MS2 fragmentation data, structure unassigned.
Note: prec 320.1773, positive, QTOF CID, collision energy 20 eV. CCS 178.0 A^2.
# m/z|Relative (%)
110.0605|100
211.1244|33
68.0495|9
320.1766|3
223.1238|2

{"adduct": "[M+H]+", "fragments": "211.1244 C11H16FN2O+; 110.0605 C6H8NO+; 68.0495 C4H6N+", "formula": "C17H22FN3O2", "rdbe": "8", "name": "2-{[(3,5-dimethyl-1,2-oxazol-4-yl)methyl](methyl)amino}-N-(5-fluoro-2-methylphenyl)propanamide", "smiles": "CN(Cc1c(C)noc1C)C(C)C(=O)Nc1cc(F)ccc1C"}
